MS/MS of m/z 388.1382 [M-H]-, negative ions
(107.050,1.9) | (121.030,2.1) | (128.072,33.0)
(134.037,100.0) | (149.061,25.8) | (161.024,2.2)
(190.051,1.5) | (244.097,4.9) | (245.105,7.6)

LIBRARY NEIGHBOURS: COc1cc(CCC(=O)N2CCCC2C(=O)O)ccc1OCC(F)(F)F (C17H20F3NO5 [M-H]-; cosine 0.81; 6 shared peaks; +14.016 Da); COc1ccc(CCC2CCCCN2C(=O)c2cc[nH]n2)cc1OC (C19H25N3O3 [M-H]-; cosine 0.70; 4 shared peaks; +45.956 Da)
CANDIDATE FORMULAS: C18H22F3NO5 (+1.2 ppm), C12H25ClFN5O6 (-5.8 ppm), C20H19N7S (+8.3 ppm), C12H20F5N7S (+8.7 ppm), C14H24F4N3O3P (-9.4 ppm); 108 CHNOPSFCl formulas within 10 ppm
FORMULA: C18H22F3NO5
FRAGMENTS: 245.105 C14H15NO3-; 244.097 C14H14NO3-; 149.061 C9H9O2-; 134.037 C8H6O2-; 128.072 C6H10NO2-
SMILES: COc1cc(CCC(=O)N2CCCC(C(=O)O)C2)ccc1OCC(F)(F)F
NAME: 1-{3-[3-methoxy-4-(2,2,2-trifluoroethoxy)phenyl]propanoyl}piperidine-3-carboxylic acid
INSTRUMENT: Bruker timsTOF Pro 2
COLLISION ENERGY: 60 eV
CCS: 184.7
